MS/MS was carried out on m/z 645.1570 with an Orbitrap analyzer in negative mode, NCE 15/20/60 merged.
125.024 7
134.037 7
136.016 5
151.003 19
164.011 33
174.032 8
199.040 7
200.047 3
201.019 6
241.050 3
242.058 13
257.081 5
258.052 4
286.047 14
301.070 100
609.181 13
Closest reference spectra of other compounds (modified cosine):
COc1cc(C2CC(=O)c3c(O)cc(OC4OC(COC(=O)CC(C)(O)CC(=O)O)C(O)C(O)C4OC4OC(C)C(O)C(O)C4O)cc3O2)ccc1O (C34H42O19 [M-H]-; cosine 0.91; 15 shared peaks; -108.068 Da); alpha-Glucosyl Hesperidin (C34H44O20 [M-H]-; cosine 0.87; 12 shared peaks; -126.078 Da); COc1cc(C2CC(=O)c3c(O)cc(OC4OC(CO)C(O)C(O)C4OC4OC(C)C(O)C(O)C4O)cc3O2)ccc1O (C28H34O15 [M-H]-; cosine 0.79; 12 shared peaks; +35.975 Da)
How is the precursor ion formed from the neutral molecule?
[M+Cl]-
Deduce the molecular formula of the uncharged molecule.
C28H34O15
So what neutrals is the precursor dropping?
ClH (hydrogen chloride) to 609.181
Natural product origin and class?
Shikimates and Phenylpropanoids; Flavonoids
functional_groups:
ketone, phenol, alcohol, methoxy, glycoside, benzene ring
Deduced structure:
COc1ccc(C2CC(=O)c3c(O)cc(OC4OC(COC5OC(C)C(O)C(O)C5O)C(O)C(O)C4O)cc3O2)cc1O
Annotated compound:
hesperidin
What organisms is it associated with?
Citrus reticulata, Citrus deliciosa and 56 more
